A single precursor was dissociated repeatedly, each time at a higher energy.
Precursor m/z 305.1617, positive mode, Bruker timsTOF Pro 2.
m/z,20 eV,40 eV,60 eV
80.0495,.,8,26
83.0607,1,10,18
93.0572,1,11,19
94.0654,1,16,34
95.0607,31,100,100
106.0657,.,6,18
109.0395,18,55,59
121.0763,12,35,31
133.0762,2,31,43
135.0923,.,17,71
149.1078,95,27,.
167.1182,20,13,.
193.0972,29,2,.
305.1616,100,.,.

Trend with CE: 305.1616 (C15H21N4O3+) dominant early, 95.0607 (C5H7N2+) dominant late.
Q: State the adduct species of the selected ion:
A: [M+H]+
Q: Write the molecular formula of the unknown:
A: C15H20N4O3
Q: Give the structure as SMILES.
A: C1(C(=O)Nc2c(C)noc2C)CCCOC1c1cnn(C)c1
